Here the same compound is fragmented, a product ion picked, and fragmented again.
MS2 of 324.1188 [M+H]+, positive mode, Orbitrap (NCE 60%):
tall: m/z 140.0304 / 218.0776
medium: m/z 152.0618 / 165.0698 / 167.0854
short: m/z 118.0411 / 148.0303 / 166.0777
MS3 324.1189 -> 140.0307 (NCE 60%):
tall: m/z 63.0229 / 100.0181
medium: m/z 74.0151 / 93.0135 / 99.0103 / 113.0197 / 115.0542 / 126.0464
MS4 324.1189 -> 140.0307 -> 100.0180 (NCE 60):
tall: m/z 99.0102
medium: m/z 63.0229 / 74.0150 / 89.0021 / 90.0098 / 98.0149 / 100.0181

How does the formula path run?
C20H16F2NO+ -(C13H12O)-> C7H4F2N+ -(F2H2)-> C7H2N+
{"formula": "C20H15F2NO", "smiles": "O=C(Nc1c(F)cccc1F)C(c1ccccc1)c1ccccc1"}
